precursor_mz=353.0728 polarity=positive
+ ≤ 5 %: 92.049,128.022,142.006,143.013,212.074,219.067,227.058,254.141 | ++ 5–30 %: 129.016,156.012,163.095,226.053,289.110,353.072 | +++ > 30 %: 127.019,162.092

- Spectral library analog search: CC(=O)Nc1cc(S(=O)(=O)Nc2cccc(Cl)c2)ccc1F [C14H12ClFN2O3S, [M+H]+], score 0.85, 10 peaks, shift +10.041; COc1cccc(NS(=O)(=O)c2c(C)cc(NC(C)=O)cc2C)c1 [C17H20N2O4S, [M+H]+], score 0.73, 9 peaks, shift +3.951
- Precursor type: [M+H]+
- Enter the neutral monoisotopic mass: 352.0648
- Molecular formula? C16H17ClN2O3S
- For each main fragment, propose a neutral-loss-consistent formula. 226.053 C10H12NO3S+; 162.092 C10H12NO+; 127.019 C9H3O+
- Structure, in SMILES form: O=S(=O)(Nc1cccc(Cl)c1)c1cccc(NC(=O)CCC)c1
- Instrument: Bruker timsTOF Pro 2
- Energy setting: 20 eV
- Collision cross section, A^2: 178.9
